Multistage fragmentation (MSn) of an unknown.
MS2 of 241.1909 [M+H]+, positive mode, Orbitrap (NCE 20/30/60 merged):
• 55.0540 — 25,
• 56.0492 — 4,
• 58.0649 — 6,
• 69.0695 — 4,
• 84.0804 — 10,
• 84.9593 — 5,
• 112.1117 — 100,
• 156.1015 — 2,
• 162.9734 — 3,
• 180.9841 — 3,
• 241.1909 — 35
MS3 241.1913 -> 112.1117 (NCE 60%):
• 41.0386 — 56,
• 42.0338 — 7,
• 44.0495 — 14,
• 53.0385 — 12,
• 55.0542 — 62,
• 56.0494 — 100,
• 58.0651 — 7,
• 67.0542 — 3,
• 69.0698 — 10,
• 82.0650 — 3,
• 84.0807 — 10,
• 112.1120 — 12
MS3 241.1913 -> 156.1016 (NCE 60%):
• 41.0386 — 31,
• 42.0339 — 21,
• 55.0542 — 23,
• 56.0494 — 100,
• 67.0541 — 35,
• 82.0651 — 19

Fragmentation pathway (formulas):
C13H25N2O2+ -(C6H11NO2)-> C7H14N+
C13H25N2O2+ -(C5H11N)-> C8H14NO2+
{"formula": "C13H24N2O2", "smiles": "CCN1CCC(N2CCC(C(=O)O)CC2)CC1"}
